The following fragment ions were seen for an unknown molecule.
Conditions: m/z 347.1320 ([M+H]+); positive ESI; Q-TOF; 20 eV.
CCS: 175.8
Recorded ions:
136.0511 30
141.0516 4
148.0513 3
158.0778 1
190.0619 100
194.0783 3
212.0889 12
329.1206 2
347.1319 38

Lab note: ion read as [M+H]+, so M = 347.1320 - 1.0073 = 346.1247 Da.
Mass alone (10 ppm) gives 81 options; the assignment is C17H16F2N4O2, error +1.7 ppm, RDBE 11.
Main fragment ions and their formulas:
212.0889 C11H12F2NO+, loss of C6H5N3O
190.0619 C9H8N3O2+, loss of C8H9F2N
141.0516 C8H7F2+, loss of C9H10N4O2
136.0511 C6H6N3O+, loss of C11H11F2NO
Spectrum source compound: O=C(CCn1nc2ccccn2c1=O)NCCc1c(F)cccc1F, C17H16F2N4O2.
